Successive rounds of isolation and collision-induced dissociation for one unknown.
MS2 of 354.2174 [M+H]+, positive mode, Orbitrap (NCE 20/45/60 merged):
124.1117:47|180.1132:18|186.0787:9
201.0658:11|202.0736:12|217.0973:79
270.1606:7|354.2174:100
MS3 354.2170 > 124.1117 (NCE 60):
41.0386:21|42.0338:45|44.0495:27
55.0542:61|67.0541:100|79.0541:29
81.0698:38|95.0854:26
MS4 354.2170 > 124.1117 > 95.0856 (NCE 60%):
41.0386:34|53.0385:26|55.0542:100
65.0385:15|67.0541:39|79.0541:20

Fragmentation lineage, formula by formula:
C21H28N3O2+ -(C13H14N2O2)-> C8H14N+ -(CH3N)-> C7H11+
1. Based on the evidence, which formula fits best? C21H27N3O2
2. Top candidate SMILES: COc1cc2nccc(N3CC(N4CC5CCCC5C4)C3)c2cc1OC
